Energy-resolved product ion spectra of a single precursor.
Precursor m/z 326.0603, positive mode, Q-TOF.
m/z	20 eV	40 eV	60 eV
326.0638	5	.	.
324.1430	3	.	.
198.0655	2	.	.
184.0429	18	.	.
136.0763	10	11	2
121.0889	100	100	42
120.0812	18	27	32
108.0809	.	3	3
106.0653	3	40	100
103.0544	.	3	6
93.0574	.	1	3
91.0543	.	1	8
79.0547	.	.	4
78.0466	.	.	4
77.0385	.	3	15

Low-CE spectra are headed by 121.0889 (C8H11N+); high-CE spectra are headed by 106.0653 (C7H8N+).
{"adduct": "[M+H]+", "formula": "C15H16ClNO3S", "smiles": "COc1ccc(Cl)cc1S(=O)(=O)Nc1cccc(C)c1C"}
